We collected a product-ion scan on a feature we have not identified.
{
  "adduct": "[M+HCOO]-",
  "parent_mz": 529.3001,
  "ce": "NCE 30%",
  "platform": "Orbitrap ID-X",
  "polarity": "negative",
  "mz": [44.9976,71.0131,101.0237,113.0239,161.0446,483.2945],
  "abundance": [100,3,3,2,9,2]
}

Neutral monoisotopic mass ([M+HCOO]-): 529.3001 - 44.9982 = 484.3019 Da
With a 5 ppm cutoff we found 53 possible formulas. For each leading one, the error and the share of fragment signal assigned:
C25H47F3OS2 -0.3 ppm, 100%
C23H36N10O2 -0.8 ppm, 100%
C26H44O8 -3.6 ppm, 100%
Tie-break: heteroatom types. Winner C26H44O8 (-3.6 ppm, RDBE 5); runner-up C23H36N10O2 needs more element kinds.
Product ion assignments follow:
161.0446 C6H9O5-, loss of C21H36O5
44.9976 CHO2-, loss of C26H44O8
Identification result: Darutoside (C26H44O8) with SMILES CC1(C(O)CO)C=C2CCC3C(C)(C)C(OC4OC(CO)C(O)C(O)C4O)CCC3(C)C2CC1.
A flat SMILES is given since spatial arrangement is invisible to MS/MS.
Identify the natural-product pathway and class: Terpenoids; Diterpenoids; Pimarane and Isopimarane diterpenoids
In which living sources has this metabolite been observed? Sigesbeckia orientalis
